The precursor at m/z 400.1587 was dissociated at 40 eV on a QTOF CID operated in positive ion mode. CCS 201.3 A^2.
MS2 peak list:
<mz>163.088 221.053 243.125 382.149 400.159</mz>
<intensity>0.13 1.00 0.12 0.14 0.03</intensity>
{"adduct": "[M+H]+", "candidate_formulas": "C20H19F2N5O2 (+1.9 ppm), C17H32Cl2NO3P (+4.4 ppm), C17H25F4NO3S (+5.8 ppm); 115 CHNOPSFCl formulas within 10 ppm", "formula": "C20H19F2N5O2", "precursor_ion": "C20H20F2N5O2+", "smiles": "Cc1cn(-c2c(F)cccc2F)nc1C(=O)Nc1ccc(N2CCOCC2)cn1", "name": "1-(2,6-difluorophenyl)-4-methyl-N-[5-(morpholin-4-yl)pyridin-2-yl]-1H-pyrazole-3-carboxamide"}
